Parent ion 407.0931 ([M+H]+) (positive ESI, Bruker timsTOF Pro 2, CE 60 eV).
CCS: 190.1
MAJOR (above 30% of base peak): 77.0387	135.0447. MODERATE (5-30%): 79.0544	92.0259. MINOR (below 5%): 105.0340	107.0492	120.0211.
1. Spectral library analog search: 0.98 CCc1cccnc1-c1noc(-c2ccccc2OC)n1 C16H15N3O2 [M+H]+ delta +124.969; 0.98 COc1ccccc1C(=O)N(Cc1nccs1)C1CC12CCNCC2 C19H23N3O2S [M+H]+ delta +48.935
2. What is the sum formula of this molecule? C20H20Cl2N2O3
3. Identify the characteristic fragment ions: 135.0447 = methylenedioxybenzyl or methoxybenzoyl, 105.0340 = benzoyl, 77.0387 = phenyl
4. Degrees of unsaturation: 11
5. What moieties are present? amide; methoxy; benzene ring; aryl chloride
6. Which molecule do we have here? 1-(3,5-dichlorobenzoyl)-4-(2-methoxybenzoyl)-1,4-diazepane
7. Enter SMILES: COc1ccccc1C(=O)N1CCCN(C(=O)c2cc(Cl)cc(Cl)c2)CC1
